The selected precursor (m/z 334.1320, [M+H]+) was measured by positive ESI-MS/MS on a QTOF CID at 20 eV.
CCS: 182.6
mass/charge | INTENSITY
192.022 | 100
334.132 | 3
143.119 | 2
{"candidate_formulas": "C17H20ClN3O2 (+1.0 ppm), C15H16FN5O3 (+3.0 ppm), C10H22F2N3O5P (-5.4 ppm), C10H17ClFN9O (+5.6 ppm); 58 CHNOPSFCl formulas within 10 ppm", "formula": "C17H20ClN3O2", "groups": "amide, lactam, benzene ring, indole, aryl chloride", "smiles": "Cc1[nH]c2ccc(Cl)cc2c1C(=O)NC1CCC(=O)NC1(C)C", "name": "5-chloro-N-(2,2-dimethyl-6-oxopiperidin-3-yl)-2-methyl-1H-indole-3-carboxamide"}
